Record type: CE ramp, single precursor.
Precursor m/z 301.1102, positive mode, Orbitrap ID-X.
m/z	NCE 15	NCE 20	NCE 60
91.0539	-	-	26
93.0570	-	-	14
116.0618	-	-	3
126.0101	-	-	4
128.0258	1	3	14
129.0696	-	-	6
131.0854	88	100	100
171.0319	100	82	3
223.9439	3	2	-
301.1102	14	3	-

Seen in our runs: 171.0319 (C7H8ClN2O+) tops the low-energy scan, 131.0854 (C10H11+) tops the high-energy scan.
Precursor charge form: [M+H]+
Major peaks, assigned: 171.0319 C7H8ClN2O+, 131.0854 C10H11+, 128.0258 C6H7ClN+, 93.0570 C6H7N+, 91.0539 C7H7+
Which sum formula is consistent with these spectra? C17H17ClN2O
Output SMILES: O=C(Nc1ccc(Cl)cc1)NC1CCCc2ccccc21
